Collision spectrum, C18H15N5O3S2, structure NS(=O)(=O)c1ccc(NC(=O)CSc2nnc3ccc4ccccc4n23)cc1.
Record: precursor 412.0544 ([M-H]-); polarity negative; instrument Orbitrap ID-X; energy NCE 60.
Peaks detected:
77.9649 71 NO2S-
168.0558 999
187.9838 81
197.0018 49 C7H5N2O3S-
200.0279 324
258.0902 29
259.0981 70
338.0708 45
